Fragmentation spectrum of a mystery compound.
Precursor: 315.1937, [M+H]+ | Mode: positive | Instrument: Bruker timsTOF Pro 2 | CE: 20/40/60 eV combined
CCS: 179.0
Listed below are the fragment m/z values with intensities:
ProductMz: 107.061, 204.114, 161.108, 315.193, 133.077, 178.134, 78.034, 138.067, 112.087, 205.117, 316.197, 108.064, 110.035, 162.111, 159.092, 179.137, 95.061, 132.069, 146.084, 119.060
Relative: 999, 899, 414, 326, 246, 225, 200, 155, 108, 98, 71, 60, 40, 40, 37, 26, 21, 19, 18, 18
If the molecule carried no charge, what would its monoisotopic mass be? 314.1855
Parent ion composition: C16H23N6O+
For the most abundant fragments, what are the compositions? 204.114 C11H14N3O+; 161.108 C10H13N2+; 107.061 C6H7N2+
What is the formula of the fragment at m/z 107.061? C6H7N2+
For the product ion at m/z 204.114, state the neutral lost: C5H9N3
Which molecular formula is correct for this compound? C16H22N6O
Determine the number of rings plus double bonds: 9
What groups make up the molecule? aniline nitrogen, urea, pyridine, piperidine, pyrazole
Identify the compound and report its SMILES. CCn1cc(NC(=O)NC2CCN(c3ccccn3)CC2)cn1
